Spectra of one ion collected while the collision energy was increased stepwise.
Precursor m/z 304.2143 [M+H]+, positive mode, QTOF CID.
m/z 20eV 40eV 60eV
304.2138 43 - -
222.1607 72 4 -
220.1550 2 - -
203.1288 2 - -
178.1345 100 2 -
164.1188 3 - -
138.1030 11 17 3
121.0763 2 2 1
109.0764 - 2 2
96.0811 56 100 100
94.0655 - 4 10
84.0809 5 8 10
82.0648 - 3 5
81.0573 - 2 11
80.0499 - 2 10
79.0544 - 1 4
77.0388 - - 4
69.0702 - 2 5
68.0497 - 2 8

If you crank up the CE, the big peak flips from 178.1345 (C10H16N3+) to 96.0811 (C6H10N+).
1. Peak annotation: 222.1607 C12H20N3O+; 178.1345 C10H16N3+; 138.1030 C7H12N3+; 96.0811 C6H10N+; 84.0809 C5H10N+; 81.0573 C5H7N+
2. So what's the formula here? C16H25N5O
3. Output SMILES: Cc1cnn(CC2CCCN2Cc2noc(CC(C)C)n2)c1
